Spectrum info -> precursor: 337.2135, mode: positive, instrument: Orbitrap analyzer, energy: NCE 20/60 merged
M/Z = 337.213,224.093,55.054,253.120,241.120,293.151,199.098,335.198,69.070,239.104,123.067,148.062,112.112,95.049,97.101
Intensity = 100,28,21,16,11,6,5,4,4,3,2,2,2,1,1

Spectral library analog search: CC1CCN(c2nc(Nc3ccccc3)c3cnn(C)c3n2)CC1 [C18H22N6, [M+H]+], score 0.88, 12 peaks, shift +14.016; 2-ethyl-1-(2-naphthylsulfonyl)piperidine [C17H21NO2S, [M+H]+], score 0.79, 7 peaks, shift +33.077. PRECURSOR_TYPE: [M+H]+. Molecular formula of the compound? C19H24N6. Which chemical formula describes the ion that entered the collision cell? C19H25N6+. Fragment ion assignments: 293.151 C16H17N6+; 253.120 C13H13N6+; 241.120 C12H13N6+; 239.104 C12H11N6+; 224.093 C12H10N5+; 199.098 C11H11N4+; 69.070 C5H9+; 55.054 C4H7+. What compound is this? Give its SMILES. CC1CC(C)CN(c2nc(Nc3ccccc3)c3cnn(C)c3n2)C1.
